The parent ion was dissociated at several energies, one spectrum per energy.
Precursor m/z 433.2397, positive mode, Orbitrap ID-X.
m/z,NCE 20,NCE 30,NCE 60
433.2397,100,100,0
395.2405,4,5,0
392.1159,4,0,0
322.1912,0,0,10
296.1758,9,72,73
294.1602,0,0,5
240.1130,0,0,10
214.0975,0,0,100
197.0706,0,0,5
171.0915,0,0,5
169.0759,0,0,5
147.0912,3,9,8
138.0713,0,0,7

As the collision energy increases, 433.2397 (C26H30FN4O+) gives way to 214.0975 (C12H12N3O+) as the dominant ion.
1. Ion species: [M+H]+
2. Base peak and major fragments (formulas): 322.1912 C20H24N3O+; 296.1758 C18H22N3O+; 214.0975 C12H12N3O+
3. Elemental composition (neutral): C26H29FN4O
4. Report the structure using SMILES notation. O=C(NC1CCCCC1)c1ccc2ccnc(N3CCN(c4ccccc4F)CC3)c2c1
